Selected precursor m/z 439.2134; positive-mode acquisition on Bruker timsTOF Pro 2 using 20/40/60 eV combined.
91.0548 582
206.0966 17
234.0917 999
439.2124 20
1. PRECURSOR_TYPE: [M+H]+
2. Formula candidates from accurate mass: C27H26N4O2 (+1.2 ppm), C15H34Cl2F2N6O2 (-6.2 ppm), C17H29F3N6O2S (+8.3 ppm); 146 CHNOPSFCl formulas within 10 ppm
3. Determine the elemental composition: C27H26N4O2
4. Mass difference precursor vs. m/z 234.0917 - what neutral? C11H15N3O
5. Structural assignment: O=C(NC1CCN(C(=O)c2cn(Cc3ccccc3)c3ccccc23)CC1)c1ccncc1
6. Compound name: N-[1-(1-benzyl-1H-indole-3-carbonyl)piperidin-4-yl]pyridine-4-carboxamide
